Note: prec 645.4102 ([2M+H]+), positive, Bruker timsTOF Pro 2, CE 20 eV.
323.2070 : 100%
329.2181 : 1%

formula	C16H26N4O3
fragments	323.2070 C16H27N4O3+
